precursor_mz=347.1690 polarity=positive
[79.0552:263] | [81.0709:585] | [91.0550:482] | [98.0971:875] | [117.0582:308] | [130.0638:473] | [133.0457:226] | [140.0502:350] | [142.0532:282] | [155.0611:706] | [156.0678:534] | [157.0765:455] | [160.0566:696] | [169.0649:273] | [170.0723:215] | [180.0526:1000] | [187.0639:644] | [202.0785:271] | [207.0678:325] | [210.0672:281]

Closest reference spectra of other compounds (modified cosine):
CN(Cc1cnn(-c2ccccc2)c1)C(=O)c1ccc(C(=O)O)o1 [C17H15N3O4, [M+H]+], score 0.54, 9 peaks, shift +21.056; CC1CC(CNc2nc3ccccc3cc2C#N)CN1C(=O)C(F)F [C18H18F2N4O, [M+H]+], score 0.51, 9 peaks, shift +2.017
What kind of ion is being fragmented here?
[M+H]+
Mass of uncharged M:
346.1605
Proposed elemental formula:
C18H20F2N4O
Key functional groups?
urea, benzene ring, pyrazole
Putative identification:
rac-3-[(1R,5R)-bicyclo[3.1.0]hexan-1-yl]-1-[5-(difluoromethyl)-1-(2-methylphenyl)-1H-pyrazol-4-yl]urea
Predicted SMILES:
Cc1ccccc1-n1ncc(NC(=O)NC23CCCC2C3)c1C(F)F
Instrument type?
Bruker timsTOF Pro 2
Energy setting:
60 eV
Collision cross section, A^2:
182.0
